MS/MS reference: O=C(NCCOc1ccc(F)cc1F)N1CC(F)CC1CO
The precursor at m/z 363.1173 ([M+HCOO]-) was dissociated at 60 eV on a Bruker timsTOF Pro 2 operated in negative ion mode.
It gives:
129.016 100
109.009 13
89.003 12
CCS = 178.8
